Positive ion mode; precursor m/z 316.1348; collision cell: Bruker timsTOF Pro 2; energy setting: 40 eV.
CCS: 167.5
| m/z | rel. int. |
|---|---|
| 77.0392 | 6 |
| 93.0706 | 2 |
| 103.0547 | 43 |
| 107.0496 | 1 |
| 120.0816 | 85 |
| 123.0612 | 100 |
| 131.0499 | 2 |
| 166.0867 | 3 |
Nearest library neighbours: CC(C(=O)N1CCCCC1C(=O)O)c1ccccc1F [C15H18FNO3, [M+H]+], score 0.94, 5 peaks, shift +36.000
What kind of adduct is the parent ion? [M+H]+
Formulas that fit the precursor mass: C10H20ClF2N5O2 (+0.5 ppm), C11H18FN7OS (-0.7 ppm), C9H20F2N5O3P (+1.1 ppm), C18H18FNO3 (+1.4 ppm); 43 CHNOPSFCl formulas within 10 ppm
What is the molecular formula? C18H18FNO3
Major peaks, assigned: 123.0612 C8H8F+, 103.0547 C8H7+
In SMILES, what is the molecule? CC(C(=O)NC(Cc1ccccc1)C(=O)O)c1ccccc1F
